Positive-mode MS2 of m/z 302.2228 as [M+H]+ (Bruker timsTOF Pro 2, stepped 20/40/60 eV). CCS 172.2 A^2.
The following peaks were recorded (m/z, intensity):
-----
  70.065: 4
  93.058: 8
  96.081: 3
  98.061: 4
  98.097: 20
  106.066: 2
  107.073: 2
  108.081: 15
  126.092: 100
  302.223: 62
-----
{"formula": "C18H27N3O", "smiles": "CN1CCC(C(=O)N2CCCC(Nc3ccccc3)C2)CC1"}
